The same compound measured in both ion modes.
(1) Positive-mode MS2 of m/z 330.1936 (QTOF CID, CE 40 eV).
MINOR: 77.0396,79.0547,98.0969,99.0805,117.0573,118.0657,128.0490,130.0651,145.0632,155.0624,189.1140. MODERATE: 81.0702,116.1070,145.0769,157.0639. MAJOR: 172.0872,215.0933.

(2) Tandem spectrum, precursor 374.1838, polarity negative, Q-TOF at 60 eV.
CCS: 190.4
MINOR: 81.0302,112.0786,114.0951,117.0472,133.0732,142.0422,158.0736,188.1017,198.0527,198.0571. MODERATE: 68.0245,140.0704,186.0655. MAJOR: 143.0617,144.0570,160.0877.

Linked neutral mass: 329.1863 from 330.1936 as [M+H]+, 329.1856 from 374.1838 as [M+HCOO]-
Which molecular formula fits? C17H23N5O2. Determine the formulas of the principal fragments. from the [M+HCOO]- precursor, 186.0655 C10H8N3O-, 160.0877 C9H10N3-, 144.0570 C8H6N3-, 143.0617 C9H7N2-, 68.0245 C2H2N3-. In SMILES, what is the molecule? CC(NC(=O)NC1(CO)CCCC1)c1cccc(-n2cncn2)c1.
